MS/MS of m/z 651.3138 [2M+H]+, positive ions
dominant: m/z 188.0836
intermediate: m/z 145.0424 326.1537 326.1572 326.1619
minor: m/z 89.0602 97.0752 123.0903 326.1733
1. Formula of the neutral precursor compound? C17H19N5O2
2. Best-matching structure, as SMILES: O=C(c1cccc2cn[nH]c12)N1CCOCC1c1c(C)n[nH]c1C
3. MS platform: Bruker timsTOF Pro 2
4. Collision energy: 40 eV
5. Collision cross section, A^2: 242.8
